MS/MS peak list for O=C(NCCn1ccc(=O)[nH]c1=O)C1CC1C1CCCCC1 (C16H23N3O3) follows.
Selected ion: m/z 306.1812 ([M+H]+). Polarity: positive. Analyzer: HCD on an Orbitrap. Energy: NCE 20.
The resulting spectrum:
55.0178 [24] <C3H3O+>
67.0541 [280] <C5H7+>
81.0698 [38] <C6H9+>
85.0647 [38]
91.0542 [434] <C7H7+>
105.0699 [20] <C8H9+>
107.0855 [48] <C8H11+>
123.1169 [31] <C9H15+>
133.1012 [999] <C10H13+>
151.1118 [326] <C10H15O+>
156.0768 [39] <C6H10N3O2+>
194.1542 [146] <C12H20NO+>
306.1817 [101] <C16H24N3O3+>
